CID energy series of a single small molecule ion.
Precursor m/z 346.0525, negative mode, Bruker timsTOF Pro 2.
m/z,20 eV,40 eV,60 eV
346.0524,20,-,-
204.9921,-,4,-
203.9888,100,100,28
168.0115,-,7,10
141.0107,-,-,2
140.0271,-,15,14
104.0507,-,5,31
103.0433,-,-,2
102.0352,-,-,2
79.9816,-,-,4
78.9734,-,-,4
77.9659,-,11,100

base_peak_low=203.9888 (C7H7ClNO2S-); base_peak_high=77.9659 (NO2S-)
Adduct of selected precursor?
[M-H]-
Note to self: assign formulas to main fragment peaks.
203.9888 C7H7ClNO2S-, 168.0115 C7H6NO2S-, 104.0507 C7H6N-, 77.9659 NO2S-
Formula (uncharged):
C14H18ClNO5S
Please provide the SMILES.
Cc1ccc(S(=O)(=O)NC2(CC(=O)O)CCOCC2)c(Cl)c1
